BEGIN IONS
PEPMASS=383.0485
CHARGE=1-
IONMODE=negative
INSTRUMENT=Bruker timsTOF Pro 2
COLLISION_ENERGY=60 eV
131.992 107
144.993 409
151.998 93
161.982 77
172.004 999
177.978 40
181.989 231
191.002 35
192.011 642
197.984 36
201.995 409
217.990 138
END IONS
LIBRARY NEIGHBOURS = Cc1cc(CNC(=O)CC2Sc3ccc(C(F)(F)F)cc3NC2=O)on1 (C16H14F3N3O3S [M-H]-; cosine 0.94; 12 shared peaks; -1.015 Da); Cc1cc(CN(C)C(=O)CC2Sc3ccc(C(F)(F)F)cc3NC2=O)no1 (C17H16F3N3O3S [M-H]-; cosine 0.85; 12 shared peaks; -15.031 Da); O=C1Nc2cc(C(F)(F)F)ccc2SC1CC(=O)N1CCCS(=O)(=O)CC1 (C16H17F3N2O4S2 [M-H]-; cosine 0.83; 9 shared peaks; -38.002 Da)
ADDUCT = [M-H]-
CANDIDATE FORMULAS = C19H10F2N2O5 (0.0 ppm), C17H12F4N2O2S (+0.6 ppm), C14H13FN4O6S (+4.7 ppm), C27H9FO2 (-7.5 ppm); 209 CHNOPSFCl formulas within 10 ppm
FORMULA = C17H12F4N2O2S
SMILES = O=C(CC1Sc2ccc(C(F)(F)F)cc2NC1=O)Nc1ccc(F)cc1
